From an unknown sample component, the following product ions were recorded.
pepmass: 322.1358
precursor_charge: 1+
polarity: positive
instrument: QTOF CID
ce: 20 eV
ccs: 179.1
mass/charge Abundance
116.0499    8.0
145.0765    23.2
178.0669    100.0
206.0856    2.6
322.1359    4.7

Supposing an [M+H]+ ion, M works out to 322.1358 - 1.0073 = 321.1285 Da.
44 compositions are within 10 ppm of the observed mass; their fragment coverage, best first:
C21H20ClN +0.3 ppm, 100%
C19H16FN3O +2.4 ppm, 100%
C11H15N9O3 -3.9 ppm, 100%
C19H19N3S -4.5 ppm, 100%
C22H15N3 +6.0 ppm, 100%
No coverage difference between C19H16FN3O and C22H15N3 was observed; formula = C19H16FN3O (+2.4 ppm, RDBE 13).
Can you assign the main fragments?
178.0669 C10H9FNO+, loss of C9H8N2
145.0765 C9H9N2+, loss of C10H8FNO
116.0499 C8H6N+, loss of C11H11FN2O
Best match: N#Cc1ccc(CNCCc2coc(-c3ccc(F)cc3)n2)cc1 [C19H16FN3O]
